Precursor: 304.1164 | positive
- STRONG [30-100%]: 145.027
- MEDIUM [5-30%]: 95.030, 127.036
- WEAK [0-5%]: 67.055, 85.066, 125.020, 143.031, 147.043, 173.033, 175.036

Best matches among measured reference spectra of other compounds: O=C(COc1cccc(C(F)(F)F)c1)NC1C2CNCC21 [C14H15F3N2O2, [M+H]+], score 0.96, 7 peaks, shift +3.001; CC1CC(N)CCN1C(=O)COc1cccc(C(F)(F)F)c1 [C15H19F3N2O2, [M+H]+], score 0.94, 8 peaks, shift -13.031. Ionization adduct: [M+H]+. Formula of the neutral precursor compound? C14H16F3NO3. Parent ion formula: C14H17F3NO3+. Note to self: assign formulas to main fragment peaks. 145.027 C7H4F3+; 125.020 C7H3F2+. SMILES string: O=C(COc1cccc(C(F)(F)F)c1)NCC1CCCO1. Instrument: Bruker timsTOF Pro 2. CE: 60 eV. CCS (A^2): 169.3.
